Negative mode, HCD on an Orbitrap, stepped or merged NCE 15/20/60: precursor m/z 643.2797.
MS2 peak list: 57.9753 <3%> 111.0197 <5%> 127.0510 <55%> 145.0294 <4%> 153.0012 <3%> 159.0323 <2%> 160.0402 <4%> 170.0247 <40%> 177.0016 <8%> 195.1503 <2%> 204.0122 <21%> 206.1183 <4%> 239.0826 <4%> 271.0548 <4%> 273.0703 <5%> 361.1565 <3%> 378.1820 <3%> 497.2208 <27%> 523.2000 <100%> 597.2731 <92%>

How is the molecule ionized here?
[M+HCOO]-
What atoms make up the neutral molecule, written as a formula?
C31H42N4O6S
Q: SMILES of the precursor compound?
C1CCC(C(NC(=O)C(C)N(C)C(=O)OC(C)(C)C)C(=O)N2CCCC2c2nc(C(=O)c3cccc(O)c3)cs2)CC1
Known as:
cIAP1 ligand 1
